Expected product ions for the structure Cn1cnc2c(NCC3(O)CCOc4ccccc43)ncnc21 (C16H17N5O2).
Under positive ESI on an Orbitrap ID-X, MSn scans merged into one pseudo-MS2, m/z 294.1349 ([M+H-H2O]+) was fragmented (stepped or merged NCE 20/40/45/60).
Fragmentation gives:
abundant (>30%):
115.0541 / 117.0697 / 145.0646 / 150.0773 / 294.1351
less abundant (5-30%):
91.0541 / 106.0398 / 133.0507
